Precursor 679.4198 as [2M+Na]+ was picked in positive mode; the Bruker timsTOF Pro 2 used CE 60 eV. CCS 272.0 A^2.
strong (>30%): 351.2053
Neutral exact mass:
328.2151
Composition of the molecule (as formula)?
C20H28N2O2
